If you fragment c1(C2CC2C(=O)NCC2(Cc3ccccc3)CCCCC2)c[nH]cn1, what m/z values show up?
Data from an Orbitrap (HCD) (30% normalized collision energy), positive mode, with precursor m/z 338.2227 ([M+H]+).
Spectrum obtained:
High	135.0549 [C7H7N2O+] 204.1747 [C14H22N+] 107.0600 [C6H7N2+]
Mid	105.0695 [C8H9+] 91.0538 [C7H7+] 338.2231 [C21H28N3O+]
Low	83.0852 [C6H11+] 187.1480 [C14H19+]
